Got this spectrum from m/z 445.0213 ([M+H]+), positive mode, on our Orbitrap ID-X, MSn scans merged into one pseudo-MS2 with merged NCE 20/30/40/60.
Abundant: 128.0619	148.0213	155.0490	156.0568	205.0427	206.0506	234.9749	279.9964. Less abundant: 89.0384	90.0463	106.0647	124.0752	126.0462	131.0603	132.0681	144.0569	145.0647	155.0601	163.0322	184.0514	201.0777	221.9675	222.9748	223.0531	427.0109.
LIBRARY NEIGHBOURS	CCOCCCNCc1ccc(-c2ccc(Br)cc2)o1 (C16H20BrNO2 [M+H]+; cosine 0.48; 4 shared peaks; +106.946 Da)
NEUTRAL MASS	444.0143
FORMULA	C20H17BrN2O3S
GROUPS	amide; alcohol; aniline nitrogen; benzene ring; aryl bromide
SMILES	O=C(COc1ccc2ccccc2c1Br)NC(=S)Nc1cccc(CO)c1
